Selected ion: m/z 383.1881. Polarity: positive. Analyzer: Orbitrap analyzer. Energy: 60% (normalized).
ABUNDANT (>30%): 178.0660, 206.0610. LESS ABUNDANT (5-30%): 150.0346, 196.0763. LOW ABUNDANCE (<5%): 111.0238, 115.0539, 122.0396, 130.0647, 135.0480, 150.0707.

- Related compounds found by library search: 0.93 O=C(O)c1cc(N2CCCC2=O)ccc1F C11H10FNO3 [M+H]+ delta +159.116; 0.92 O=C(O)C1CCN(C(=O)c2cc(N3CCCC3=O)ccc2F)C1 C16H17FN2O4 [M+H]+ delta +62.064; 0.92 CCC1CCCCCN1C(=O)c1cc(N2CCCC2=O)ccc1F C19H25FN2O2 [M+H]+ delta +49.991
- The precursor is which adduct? [M+H]+
- Neutral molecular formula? C21H23FN4O2
- Major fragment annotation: 206.0610 C11H9FNO2+, 178.0660 C10H9FNO+, 150.0346 C8H5FNO+
- Rings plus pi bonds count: 12
- SMILES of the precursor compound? c1c(N2CCCC2=O)ccc(F)c1C(=O)N1CCN(c2cnccc2C)CC1
